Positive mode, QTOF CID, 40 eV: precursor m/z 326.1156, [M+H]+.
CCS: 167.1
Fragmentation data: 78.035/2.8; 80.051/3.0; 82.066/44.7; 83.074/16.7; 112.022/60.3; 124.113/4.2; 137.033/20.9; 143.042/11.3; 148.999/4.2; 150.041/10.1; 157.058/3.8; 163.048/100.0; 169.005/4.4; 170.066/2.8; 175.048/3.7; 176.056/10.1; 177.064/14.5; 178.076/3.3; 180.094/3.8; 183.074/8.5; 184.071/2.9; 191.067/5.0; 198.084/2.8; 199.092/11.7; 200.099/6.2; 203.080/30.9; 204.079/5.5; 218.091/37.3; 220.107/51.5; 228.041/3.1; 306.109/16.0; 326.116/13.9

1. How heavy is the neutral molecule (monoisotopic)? 325.1072
2. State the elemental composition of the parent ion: C12H19F3N3O2S+
3. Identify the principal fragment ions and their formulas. 218.091 C9H11F3N3+, 163.048 C6H6F3N2+, 82.066 C5H8N+
4. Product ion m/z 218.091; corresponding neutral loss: C3H8O2S
5. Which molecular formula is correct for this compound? C12H18F3N3O2S
6. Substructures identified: sulfonamide, piperidine, imidazole, trifluoromethyl
7. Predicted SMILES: CCCS(=O)(=O)N1CCC(c2nc(C(F)(F)F)c[nH]2)CC1
8. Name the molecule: 1-(propane-1-sulfonyl)-4-[4-(trifluoromethyl)-1H-imidazol-2-yl]piperidine
